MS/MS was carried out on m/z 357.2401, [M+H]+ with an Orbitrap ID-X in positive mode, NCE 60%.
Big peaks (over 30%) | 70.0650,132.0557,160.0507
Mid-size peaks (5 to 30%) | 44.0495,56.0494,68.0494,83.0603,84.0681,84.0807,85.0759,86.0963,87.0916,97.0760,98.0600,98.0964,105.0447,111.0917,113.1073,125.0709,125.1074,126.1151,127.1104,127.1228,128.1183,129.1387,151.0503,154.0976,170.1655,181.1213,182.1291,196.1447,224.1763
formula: C19H28N6O
smiles: CC(C)N1CCN(C2CCN(C(=O)Nc3cnn4ccccc34)C2)CC1
